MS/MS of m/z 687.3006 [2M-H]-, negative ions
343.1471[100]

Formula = C19H21FN2O3
Rdbe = 10
Instrument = Bruker timsTOF Pro 2
Collision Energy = 40 eV
Ccs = 254.7
